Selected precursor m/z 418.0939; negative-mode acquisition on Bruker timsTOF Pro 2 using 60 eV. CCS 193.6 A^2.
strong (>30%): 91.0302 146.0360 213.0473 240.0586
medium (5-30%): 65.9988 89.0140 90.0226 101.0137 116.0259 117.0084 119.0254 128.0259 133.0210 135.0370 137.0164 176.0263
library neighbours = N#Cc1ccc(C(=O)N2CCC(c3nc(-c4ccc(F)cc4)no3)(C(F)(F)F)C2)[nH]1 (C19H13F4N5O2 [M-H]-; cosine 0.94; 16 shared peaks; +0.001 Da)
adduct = [M-H]-
formula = C19H13F4N5O2
precursor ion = C19H12F4N5O2-
smiles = N#Cc1ccc(C(=O)N2CCC(c3nc(-c4cccc(F)c4)no3)(C(F)(F)F)C2)[nH]1
